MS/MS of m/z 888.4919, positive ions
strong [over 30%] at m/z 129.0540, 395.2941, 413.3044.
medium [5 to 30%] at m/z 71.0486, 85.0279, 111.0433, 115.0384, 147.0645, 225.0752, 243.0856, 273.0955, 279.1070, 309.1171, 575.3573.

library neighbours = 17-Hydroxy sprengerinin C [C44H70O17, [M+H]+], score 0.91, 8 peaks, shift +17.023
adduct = [M+NH4]+
formula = C44H70O17
fragments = 413.3044 C27H41O3+; 395.2941 C27H39O2+; 147.0645 C6H11O4+; 129.0540 C6H9O3+; 85.0279 C4H5O2+
class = Lipids and lipid-like molecules > Steroids and steroid derivatives
name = PolyphyllinH
smiles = CC1CCC2(OC1)OC1CC3C4CC=C5CC(OC6OC(CO)C(OC7OC(CO)C(O)C7O)C(O)C6OC6OC(C)C(O)C(O)C6O)CCC5(C)C4CCC3(C)C1(O)C2C
main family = Melanthiaceae
instrument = Orbitrap ID-X
collision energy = NCE 20
